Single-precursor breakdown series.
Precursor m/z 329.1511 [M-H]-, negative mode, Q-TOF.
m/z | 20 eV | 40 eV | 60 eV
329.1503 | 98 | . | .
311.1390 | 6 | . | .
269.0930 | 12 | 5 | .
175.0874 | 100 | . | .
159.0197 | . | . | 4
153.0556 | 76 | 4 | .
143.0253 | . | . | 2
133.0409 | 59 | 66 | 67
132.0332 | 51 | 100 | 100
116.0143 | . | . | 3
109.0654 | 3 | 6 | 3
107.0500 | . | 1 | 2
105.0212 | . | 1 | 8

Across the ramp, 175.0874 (C10H11N2O-) is the base peak at the low end and 132.0332 (C7H4N2O-) at the high end.
Fragment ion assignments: 269.0930 C15H13N2O3-; 175.0874 C10H11N2O-; 153.0556 C8H9O3-; 133.0409 C7H5N2O-; 132.0332 C7H4N2O-. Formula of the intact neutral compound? C18H22N2O4. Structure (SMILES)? CC(C)Oc1ccc(C#N)cc1NC(=O)CC1(C(=O)O)CCCC1.
